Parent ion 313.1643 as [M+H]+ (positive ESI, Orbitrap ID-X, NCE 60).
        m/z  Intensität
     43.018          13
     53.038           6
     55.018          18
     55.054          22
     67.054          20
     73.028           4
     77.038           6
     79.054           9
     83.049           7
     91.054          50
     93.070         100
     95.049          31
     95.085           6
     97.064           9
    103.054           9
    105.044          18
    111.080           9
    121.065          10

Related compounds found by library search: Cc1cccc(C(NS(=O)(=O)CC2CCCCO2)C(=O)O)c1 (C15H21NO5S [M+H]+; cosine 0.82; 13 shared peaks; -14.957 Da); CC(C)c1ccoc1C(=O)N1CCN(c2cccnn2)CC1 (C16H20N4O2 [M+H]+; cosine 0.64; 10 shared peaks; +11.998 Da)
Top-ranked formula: C16H24O6
npclassifier: Polyketides > Macrolides > Macrolide lactones
Structure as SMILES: CC1CCC(O)C=CC(=O)OC(C)CCC(O)C=CC(=O)O1
What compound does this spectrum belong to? Pyrenophorol
